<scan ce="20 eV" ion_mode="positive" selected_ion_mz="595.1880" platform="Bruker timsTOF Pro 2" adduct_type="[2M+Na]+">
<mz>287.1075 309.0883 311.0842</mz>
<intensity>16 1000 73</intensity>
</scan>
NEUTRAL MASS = 286.0987
FORMULA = C12H18N2O4S
PRECURSOR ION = C24H36N4NaO8S2+
